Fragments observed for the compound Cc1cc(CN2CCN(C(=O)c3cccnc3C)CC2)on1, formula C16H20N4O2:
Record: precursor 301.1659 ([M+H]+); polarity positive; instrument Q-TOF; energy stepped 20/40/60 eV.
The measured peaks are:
-----
301.167;100% C16H21N4O2+
120.045;90% C7H6NO+
92.050;57% C6H6N+
218.129;21% C12H16N3O+
122.061;17% C7H8NO+
258.124;12% C14H16N3O2+
96.045;4% C5H6NO+
180.114;3% C9H14N3O+
-----
CCS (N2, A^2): 174.4
